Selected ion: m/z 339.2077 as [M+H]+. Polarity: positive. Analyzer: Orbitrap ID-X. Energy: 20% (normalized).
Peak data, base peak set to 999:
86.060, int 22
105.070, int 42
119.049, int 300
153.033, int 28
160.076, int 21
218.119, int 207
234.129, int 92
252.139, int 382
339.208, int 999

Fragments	252.139 C17H18NO+, 234.129 C17H16N+, 119.049 C8H7O+
Neutral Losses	C4H9NO (morpholine) to 252.139
Formula	C21H26N2O2
Rdbe	10
Smiles	CC(C)c1ccccc1NC(=O)c1ccc(CN2CCOCC2)cc1
